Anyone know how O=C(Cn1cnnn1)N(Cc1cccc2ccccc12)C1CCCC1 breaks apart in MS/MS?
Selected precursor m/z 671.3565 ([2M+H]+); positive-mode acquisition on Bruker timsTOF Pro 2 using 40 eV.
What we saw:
336.1833:27[C19H22N5O+] 308.1744:10 240.1140:5 213.1017:6 141.0706:100[C11H9+] 112.0513:5 98.0963:6[C6H12N+]
